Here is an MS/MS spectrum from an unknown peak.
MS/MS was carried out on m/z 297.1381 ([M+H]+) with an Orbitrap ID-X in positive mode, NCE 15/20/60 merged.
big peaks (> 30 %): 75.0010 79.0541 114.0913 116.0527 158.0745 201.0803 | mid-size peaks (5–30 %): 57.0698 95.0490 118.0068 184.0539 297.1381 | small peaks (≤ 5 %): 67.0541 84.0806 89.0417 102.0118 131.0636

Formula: C13H20N4O2S
Groups: alcohol; urea
Smiles: C1(CO)C=CC(NC(=O)Nc2nc(C(C)(C)C)ns2)C1
